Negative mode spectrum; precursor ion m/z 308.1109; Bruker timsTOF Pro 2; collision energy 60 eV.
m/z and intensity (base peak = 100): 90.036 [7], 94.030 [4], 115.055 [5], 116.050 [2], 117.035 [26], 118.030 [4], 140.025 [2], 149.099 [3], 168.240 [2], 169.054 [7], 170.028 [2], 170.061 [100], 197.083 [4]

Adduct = [M-H]-
Neutral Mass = 309.1176
Precursor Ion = C16H16F2NO3-
Formula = C16H17F2NO3
Groups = carboxylic acid; tertiary amine; benzene ring; furan
Smiles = O=C(O)c1oc2ccccc2c1CN(CC(F)F)C1CCC1
